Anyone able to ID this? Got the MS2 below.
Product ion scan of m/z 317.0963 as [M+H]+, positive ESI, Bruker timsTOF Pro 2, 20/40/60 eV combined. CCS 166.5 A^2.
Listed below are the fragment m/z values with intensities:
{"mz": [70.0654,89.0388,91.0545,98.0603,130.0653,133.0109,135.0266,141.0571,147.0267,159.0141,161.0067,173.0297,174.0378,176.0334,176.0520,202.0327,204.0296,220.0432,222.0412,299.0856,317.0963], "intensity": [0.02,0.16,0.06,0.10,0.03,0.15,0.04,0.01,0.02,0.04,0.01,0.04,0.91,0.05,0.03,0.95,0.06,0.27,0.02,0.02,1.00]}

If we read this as [M+H]+, the neutral should be 317.0963 - 1.0073 = 316.0890 Da.
Got 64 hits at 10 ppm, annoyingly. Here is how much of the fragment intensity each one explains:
C9H22ClN4O2PS +0.2 ppm, 80%
C8H18ClFN6O2S +1.8 ppm, 79%
C10H15F3N2O6 +2.5 ppm, 86%
C16H16N2O3S +2.7 ppm, 94%
C10H17N6O2PS +6.0 ppm, 95%
Coverage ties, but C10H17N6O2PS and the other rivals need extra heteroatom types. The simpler C16H16N2O3S is right (+2.7 ppm; RDBE 10).
Interpretation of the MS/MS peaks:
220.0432 C11H10NO2S+, loss of C5H7NO
202.0327 C11H8NOS+, loss of C5H9NO2
176.0520 C10H10NS+, loss of C6H7NO3
174.0378 C10H8NS+, loss of C6H9NO3
173.0297 C10H7NS+, loss of C6H10NO3
159.0141 C9H5NS+, loss of C7H12NO3
98.0603 C5H8NO+, loss of C11H9NO2S
91.0545 C7H7+, loss of C9H10N2O3S
89.0388 C7H5+, loss of C9H12N2O3S
Matched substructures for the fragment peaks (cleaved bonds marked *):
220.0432 *OC(=O)c1cccc(-c2csc(C)n2)c1
202.0327 *C(=O)c1cccc(-c2csc(C)n2)c1
176.0520 *c1cccc(-c2csc(C)n2)c1
174.0378 *c1cccc(-c2csc(C)n2)c1
The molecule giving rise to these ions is Cc1nc(-c2cccc(C(=O)OCC3CCC(=O)N3)c2)cs1 (C16H16N2O3S).
